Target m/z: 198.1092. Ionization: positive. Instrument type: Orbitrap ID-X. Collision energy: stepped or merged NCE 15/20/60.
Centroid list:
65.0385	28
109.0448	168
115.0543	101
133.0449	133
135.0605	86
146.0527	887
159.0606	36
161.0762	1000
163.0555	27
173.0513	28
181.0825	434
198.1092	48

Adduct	[M+H]+
Candidate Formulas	C11H13F2N (+1.6 ppm), C6H11N7O (-3.0 ppm), C5H15N3O5 (+3.8 ppm), C8H14F3NO (-4.2 ppm)
Formula	C11H13F2N
Diagnostic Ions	109.0448 = fluorobenzyl
Smiles	NCC(=CF)CCc1ccc(F)cc1
Name	Mofegiline
